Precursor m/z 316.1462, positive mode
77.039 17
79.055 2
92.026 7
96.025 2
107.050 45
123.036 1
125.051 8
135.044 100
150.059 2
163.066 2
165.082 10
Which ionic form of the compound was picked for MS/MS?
[M+H]+
Neutral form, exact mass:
315.1383
Which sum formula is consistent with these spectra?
C17H18FN3O2
Deduced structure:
COc1cccc(C(=O)NC2CCN(c3ncccc3F)C2)c1
Instrument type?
Bruker timsTOF Pro 2
Energy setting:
40 eV
Collision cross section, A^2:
174.4
